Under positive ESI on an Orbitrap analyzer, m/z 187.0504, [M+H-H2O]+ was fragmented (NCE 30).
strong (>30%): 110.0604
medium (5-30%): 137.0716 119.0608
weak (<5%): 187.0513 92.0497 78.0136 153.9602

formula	C10H8N2O3
name	9-METHYL-4-OXO-4H-PYRIDO[1,2-A]PYRIMIDINE-3-CARBOXYLIC ACID
smiles	Cc1cccn2c(=O)c(C(=O)O)cnc12
